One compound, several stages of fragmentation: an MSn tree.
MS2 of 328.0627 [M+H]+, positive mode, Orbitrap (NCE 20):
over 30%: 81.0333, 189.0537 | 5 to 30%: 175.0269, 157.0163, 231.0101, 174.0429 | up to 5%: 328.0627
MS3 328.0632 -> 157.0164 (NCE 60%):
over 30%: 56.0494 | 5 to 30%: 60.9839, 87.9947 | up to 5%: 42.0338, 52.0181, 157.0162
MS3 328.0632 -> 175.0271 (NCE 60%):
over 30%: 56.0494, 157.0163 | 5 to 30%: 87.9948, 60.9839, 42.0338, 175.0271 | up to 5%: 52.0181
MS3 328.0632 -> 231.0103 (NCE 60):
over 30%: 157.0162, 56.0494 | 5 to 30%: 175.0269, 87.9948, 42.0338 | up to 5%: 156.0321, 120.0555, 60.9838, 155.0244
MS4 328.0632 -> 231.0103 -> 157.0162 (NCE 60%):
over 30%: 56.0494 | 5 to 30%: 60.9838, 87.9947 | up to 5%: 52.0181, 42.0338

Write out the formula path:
C12H15ClN5O2S+ -(C6H9N3OS)-> C6H6ClN2O+
C12H15ClN5O2S+ -(C5H7NO)-> C7H8ClN4OS+ -(CH2N2S)-> C6H6ClN2O+
So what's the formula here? C12H14ClN5O2S
In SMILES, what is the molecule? Cc1c(Cl)c(C(=O)NNC(=S)NCc2ccco2)nn1C
